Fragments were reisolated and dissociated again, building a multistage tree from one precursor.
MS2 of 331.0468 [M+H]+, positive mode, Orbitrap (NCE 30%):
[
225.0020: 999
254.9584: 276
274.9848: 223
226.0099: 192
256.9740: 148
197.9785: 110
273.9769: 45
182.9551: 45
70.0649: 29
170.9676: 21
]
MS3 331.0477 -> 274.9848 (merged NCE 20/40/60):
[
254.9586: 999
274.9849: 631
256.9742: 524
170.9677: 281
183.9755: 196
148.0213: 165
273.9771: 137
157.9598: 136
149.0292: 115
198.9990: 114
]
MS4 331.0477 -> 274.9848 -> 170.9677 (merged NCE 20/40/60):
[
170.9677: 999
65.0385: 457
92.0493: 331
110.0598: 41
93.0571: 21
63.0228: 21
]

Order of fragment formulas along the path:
C13H20BrN2OS+ -(C4H8)-> C9H12BrN2OS+ -(C3H6NOS)-> C6H6BrN+
{"formula": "C13H19BrN2OS", "name": "3-bromo-5-((S)-1-((S)-tert-butylsulfinyl)pyrrolidin-2-yl)pyridine", "smiles": "CC(C)(C)[S+]([O-])N1CCCC1c1cncc(Br)c1"}
